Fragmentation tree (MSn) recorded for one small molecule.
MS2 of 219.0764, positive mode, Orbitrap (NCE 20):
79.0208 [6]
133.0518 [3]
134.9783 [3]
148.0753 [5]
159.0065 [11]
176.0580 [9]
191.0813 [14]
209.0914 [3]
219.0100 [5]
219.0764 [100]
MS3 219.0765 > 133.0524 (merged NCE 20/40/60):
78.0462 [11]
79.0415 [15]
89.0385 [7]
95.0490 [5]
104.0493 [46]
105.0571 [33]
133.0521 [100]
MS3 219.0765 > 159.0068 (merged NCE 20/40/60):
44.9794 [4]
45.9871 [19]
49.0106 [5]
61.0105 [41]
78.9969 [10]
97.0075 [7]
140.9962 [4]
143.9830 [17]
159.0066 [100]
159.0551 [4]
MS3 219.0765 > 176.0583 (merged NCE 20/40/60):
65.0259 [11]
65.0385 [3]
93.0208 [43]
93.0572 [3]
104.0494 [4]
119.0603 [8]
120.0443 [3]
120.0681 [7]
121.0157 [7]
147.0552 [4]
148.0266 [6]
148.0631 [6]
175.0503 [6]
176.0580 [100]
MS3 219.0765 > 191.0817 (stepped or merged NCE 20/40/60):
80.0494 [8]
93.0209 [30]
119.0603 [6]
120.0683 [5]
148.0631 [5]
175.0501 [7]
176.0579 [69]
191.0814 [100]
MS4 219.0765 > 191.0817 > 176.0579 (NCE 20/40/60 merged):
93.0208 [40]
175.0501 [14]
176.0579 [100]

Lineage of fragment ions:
C11H11N2O3+ -(C3H4NO2)-> C8H7NO+
C11H11N2O3+ -(C2H8N2)-> C9H3O3+
C11H11N2O3+ -(C2H3O)-> C9H8N2O2+
C11H11N2O3+ -(CO)-> C10H11N2O2+ -(CH3)-> C9H8N2O2+
Question: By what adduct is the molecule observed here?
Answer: [M+H-H2O]+
Question: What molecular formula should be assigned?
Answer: C11H12N2O4
Question: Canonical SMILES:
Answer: COc1ccc(C(=O)O)cc1N1CCNC1=O
